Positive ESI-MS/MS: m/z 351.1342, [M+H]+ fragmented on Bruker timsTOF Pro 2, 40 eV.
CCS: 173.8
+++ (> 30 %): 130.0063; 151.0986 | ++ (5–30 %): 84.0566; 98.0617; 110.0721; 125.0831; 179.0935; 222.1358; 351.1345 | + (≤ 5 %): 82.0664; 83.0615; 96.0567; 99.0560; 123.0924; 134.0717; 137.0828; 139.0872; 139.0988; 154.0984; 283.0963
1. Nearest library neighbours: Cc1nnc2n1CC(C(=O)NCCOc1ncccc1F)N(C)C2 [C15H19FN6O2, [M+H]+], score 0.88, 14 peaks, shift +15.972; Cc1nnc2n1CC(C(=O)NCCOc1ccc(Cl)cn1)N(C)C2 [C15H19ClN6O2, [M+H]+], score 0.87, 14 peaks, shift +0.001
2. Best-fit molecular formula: C15H19ClN6O2
3. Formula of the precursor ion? C15H20ClN6O2+
4. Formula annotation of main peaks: 222.1358 C10H16N5O+; 179.0935 C8H11N4O+; 151.0986 C7H11N4+; 130.0063 C5H5ClNO+; 125.0831 C5H9N4+; 110.0721 C5H8N3+; 98.0617 C5H8NO+; 84.0566 C3H6N3+
5. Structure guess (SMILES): N(CCOc1cncc(Cl)c1)C(=O)C1Cn2c(C)nnc2CN1C
